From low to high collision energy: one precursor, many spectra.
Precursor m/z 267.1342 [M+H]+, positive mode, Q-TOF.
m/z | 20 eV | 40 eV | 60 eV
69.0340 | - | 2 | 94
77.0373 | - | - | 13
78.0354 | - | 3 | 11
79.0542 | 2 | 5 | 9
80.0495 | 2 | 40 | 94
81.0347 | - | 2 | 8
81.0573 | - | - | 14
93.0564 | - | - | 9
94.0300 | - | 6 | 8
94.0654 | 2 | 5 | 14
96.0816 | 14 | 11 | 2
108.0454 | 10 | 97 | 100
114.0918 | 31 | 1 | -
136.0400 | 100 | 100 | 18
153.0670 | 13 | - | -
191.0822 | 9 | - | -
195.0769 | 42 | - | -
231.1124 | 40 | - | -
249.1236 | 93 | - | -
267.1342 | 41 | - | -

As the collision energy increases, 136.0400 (C7H6NO2+) gives way to 108.0454 (C6H6NO+) as the dominant ion.
1. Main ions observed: 249.1236 C13H17N2O3+; 231.1124 C13H15N2O2+; 195.0769 C9H11N2O3+; 153.0670 C7H9N2O2+; 136.0400 C7H6NO2+; 114.0918 C6H12NO+; 108.0454 C6H6NO+; 96.0816 C6H10N+
2. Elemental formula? C13H18N2O4
3. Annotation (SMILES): CC1(CO)CC(O)CN1C(=O)c1ncoc1C1CC1
